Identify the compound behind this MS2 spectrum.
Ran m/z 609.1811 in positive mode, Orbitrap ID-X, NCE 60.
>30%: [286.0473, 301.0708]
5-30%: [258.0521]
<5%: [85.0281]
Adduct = [M+H]+
Formula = C28H32O15
Smiles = COc1ccc(-c2cc(=O)c3c(O)cc(OC4OC(CO)C(O)C(O)C4OC4OC(C)C(O)C(O)C4O)cc3o2)cc1O
Name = Neodiosmin
Main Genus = Citrus
